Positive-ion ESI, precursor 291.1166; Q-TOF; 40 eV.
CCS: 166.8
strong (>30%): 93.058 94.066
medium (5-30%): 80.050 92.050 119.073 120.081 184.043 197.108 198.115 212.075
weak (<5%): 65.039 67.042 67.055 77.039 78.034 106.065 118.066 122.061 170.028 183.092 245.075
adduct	[M+H]+
formula	C15H18N2O2S
smiles	CCS(=O)(=O)c1ccc(N(C)Cc2cccnc2)cc1
name	4-(ethanesulfonyl)-N-methyl-N-[(pyridin-3-yl)methyl]aniline
